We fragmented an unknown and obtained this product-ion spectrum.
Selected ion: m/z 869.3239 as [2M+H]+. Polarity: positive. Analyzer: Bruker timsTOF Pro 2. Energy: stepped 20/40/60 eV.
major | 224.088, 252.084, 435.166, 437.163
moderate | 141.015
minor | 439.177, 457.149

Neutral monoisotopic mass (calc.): 434.1573
What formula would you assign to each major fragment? 252.084 C13H12F2NO2+, 224.088 C12H12F2NO+
Fragment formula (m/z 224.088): C12H12F2NO+
Molecular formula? C23H25ClF2N2O2
Structural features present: amide; benzene ring; piperidine; aryl fluoride; aryl chloride
Proposed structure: c1(C(=O)N2CCC(C(=O)Nc3c(CC)ccc(Cl)c3CC)CC2)ccc(F)cc1F
